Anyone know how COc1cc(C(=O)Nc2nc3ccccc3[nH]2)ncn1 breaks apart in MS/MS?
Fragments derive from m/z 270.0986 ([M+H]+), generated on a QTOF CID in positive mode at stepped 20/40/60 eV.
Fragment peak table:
x <- c(70.0294, 90.0344, 92.0501, 105.0452, 109.0402, 111.0556, 117.0454, 132.0562, 160.0510, 270.0991)
height <- c(14, 4, 4, 9, 2, 45, 4, 18, 96, 100)
CCS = 159.4
